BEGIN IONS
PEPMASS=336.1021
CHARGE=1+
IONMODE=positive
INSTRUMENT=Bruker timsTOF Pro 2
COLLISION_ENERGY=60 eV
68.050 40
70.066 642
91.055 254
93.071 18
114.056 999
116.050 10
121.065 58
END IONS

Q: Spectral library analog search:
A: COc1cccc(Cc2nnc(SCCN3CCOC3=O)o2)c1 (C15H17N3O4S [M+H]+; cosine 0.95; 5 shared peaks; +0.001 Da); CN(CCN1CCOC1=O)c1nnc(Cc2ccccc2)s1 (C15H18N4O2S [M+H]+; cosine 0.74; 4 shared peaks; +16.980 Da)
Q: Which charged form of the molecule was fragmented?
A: [M+H]+
Q: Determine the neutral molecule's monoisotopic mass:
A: 335.0940
Q: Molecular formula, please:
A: C15H17N3O4S
Q: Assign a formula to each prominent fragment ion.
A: 121.065 C8H9O+, 114.056 C5H8NO2+, 91.055 C7H7+, 70.066 C4H8N+, 68.050 C4H6N+
Q: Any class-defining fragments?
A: 91.055 = benzyl/tropylium
Q: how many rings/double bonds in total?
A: 9
Q: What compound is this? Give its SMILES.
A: COc1ccccc1Cc1nnc(SCCN2CCOC2=O)o1
